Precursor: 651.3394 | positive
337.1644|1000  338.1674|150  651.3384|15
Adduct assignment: [2M+Na]+. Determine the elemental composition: C17H22N4O2. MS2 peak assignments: 337.1644 C17H22N4NaO2+. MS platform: Bruker timsTOF Pro 2. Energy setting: 20/40/60 eV combined. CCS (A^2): 240.0.
